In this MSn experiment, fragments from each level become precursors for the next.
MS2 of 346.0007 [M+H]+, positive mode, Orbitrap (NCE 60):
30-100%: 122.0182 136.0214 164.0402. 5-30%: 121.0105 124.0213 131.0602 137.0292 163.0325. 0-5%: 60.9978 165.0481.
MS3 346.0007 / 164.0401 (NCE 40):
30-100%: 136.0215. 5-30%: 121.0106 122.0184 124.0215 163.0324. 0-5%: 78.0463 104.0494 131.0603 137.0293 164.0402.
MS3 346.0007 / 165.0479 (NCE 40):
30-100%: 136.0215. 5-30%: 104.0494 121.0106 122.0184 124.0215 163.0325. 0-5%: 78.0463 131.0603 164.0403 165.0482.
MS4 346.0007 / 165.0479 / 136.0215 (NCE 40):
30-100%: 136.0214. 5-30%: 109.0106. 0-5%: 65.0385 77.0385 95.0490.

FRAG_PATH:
C15H13BrN3S+, minus C7H5BrN gives C8H8N2S+
C15H13BrN3S+, minus C7H4BrN gives C8H9N2S+, minus CH3N gives C7H6NS+
1. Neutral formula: C15H12BrN3S
2. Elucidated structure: Cn1c(=NN=Cc2ccc(Br)cc2)sc2ccccc21
